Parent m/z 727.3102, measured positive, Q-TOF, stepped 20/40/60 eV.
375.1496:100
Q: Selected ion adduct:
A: [2M+Na]+
Q: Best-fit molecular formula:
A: C18H22F2N2O3
